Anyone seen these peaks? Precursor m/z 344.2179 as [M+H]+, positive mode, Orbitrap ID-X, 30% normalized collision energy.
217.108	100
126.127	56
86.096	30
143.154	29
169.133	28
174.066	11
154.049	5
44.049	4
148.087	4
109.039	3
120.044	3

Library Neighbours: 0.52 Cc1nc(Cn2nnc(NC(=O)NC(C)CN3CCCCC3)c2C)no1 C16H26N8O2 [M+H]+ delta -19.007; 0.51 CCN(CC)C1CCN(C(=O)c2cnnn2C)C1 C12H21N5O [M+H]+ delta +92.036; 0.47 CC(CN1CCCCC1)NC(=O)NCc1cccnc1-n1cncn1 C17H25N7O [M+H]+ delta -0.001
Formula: C17H25N7O
Smiles: Cc1nnnn1-c1cccc(NC(=O)NCCN2CCC(C)CC2)c1
